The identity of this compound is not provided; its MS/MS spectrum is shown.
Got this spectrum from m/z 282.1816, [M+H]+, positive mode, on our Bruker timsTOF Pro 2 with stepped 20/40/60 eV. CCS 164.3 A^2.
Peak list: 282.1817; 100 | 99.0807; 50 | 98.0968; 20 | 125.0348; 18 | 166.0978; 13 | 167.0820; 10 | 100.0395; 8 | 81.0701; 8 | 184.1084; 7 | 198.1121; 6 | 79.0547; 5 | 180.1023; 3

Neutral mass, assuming [M+H]+: 282.1816 - 1.0073 = 281.1743 Da.
How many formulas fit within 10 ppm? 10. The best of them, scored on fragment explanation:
C14H23N3O3 +1.4 ppm, 96%
C9H24ClN7O +4.4 ppm, 59%
C8H24N7O2P +5.0 ppm, 68%
Final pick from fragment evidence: C14H23N3O3, at +1.4 ppm, RDBE 5.
The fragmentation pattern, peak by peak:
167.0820 C8H11N2O2+, loss of C6H13NO
166.0978 C8H12N3O+, loss of C6H12O2
125.0348 C5H5N2O2+, loss of C9H19NO
99.0807 C6H11O+, loss of C8H13N3O2
98.0968 C6H12N+, loss of C8H12N2O3
Answer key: N-(2,3-dimethyloxolan-3-yl)-3-[3-(propan-2-yl)-1,2,4-oxadiazol-5-yl]propanamide (C14H23N3O3); SMILES CC(C)c1noc(CCC(=O)NC2(C)CCOC2C)n1
Isomers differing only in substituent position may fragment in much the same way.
